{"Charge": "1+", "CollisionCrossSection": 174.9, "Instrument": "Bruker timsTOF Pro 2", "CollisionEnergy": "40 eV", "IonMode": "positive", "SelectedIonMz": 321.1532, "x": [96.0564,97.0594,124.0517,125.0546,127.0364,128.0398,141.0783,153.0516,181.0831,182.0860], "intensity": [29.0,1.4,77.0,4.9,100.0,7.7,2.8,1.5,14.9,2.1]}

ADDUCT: [M+H]+
FORMULA: C16H18F2N4O
SMILES: O=C(CCc1nnc[nH]1)NC1(c2ccc(F)cc2F)CCCC1
